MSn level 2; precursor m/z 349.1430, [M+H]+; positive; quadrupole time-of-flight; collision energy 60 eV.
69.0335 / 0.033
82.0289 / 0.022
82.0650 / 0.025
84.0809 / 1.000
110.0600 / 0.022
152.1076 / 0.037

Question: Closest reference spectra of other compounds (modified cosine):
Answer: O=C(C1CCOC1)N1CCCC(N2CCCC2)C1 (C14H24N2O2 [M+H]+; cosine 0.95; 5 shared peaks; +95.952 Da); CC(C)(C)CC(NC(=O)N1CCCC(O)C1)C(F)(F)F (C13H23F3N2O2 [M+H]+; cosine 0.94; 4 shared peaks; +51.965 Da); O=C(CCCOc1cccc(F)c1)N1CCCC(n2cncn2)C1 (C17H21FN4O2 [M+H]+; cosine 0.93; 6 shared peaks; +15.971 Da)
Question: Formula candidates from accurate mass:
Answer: C17H21ClN4O2 (+1.2 ppm), C10H15F3N10O (-7.2 ppm), C13H17ClN10 (+8.9 ppm); 82 CHNOPSFCl formulas within 10 ppm
Question: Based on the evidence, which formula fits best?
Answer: C17H21ClN4O2
Question: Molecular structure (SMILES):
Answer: O=C(CCCOc1ccccc1Cl)N1CCCC(n2cncn2)C1
